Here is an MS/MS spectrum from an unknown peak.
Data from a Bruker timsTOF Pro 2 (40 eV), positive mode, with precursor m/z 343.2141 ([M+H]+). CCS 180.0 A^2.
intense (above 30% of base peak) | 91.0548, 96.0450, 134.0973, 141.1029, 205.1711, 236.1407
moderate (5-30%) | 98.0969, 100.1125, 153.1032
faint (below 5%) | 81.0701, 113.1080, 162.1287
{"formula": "C19H26N4O2", "groups": "tertiary amine; urea; benzene ring; piperazine", "smiles": "Cc1cc(CNC(=O)N2CCN(Cc3ccccc3)C(C)(C)C2)on1"}
